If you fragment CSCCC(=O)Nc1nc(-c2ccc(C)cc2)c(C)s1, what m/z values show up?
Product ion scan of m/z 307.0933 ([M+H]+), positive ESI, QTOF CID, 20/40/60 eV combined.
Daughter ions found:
| m/z | rel. int. | ion |
|---|---|---|
| 75.0268 | 6 | C3H7S+ |
| 119.0860 | 6 |  |
| 128.0621 | 3 |  |
| 129.0702 | 8 |  |
| 130.0749 | 6 |  |
| 131.0746 | 3 |  |
| 146.0969 | 2 |  |
| 147.0269 | 7 |  |
| 148.0346 | 22 |  |
| 161.0427 | 4 |  |
| 163.0548 | 13 |  |
| 205.0802 | 100 | C11H13N2S+ |
| 207.0773 | 5 |  |
| 217.0803 | 3 | C12H13N2S+ |
| 259.0905 | 5 | C14H15N2OS+ |
| 307.0942 | 31 | C15H19N2OS2+ |
CCS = 174.7
